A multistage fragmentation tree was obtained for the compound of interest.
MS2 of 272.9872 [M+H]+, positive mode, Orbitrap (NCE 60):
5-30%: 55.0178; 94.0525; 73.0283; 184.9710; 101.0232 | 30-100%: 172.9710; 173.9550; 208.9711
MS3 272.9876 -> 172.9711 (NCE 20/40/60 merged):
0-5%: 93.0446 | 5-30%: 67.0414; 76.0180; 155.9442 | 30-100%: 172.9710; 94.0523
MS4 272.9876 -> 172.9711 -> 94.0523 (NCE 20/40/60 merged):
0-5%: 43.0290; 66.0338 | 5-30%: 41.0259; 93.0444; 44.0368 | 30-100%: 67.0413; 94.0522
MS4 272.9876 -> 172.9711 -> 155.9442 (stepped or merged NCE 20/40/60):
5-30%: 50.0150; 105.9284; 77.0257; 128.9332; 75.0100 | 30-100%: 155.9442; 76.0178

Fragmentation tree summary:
C9H10BrN2O3+ -(C4H4O3)-> C5H6BrN2+ -(Br)-> C5H6N2+
C9H10BrN2O3+ -(C4H4O3)-> C5H6BrN2+ -(H3N)-> C5H3BrN+
1. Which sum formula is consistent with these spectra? C9H9BrN2O3
2. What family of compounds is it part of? N-arylamides
3. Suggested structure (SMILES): O=C(O)CCC(=O)Nc1ccc(Br)cn1
4. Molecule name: Bikinin
